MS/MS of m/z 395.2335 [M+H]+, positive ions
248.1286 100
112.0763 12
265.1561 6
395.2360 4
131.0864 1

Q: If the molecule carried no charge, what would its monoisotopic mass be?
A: 394.2256
Q: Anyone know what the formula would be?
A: C24H30N2O3
Q: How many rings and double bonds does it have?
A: 11
Q: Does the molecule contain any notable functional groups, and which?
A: amide, methoxy, secondary amine, benzene ring, pyrrolidine
Q: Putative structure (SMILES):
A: COc1cc(CNC2CCCc3ccccc32)ccc1OCC(=O)N1CCCC1
Q: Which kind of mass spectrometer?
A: Bruker timsTOF Pro 2
Q: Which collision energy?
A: 20 eV
Q: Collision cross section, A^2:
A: 154.8
